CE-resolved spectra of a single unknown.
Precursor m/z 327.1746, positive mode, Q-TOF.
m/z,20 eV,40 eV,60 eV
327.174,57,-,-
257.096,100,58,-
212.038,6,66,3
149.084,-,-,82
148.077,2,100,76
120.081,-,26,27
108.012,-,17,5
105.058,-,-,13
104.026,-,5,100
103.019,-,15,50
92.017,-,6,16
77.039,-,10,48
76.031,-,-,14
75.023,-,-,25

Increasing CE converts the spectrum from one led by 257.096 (C11H17N2O3S+) to one led by 104.026 (C7H4O+).
Note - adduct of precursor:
[M+H]+
Q: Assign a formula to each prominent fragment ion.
257.096 C11H17N2O3S+; 212.038 C9H10NO3S+; 149.084 C9H11NO+; 148.077 C9H10NO+; 120.081 C8H10N+; 108.012 C2H6NO2S+; 104.026 C7H4O+; 103.019 C7H3O+
Formula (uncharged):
C16H26N2O3S
Translate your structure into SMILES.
CCN(C(=O)c1ccc(S(=O)(=O)N(C)C)cc1)C(C)C(C)C
